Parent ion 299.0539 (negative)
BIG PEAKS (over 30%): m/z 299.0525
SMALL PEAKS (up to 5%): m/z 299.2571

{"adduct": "[M+Cl]-", "candidate_formulas": "C12H13FN4S (0.0 ppm), C10H16O8 (-0.1 ppm), C10H15F2N2O2P (+2.2 ppm), C11H20O3S2 (-3.4 ppm), C9H14F2N4OS (-4.3 ppm); 11 CHNOPSFCl formulas within 5 ppm", "formula": "C10H16O8", "instrument": "Orbitrap ID-X", "collision_energy": "NCE 15%"}
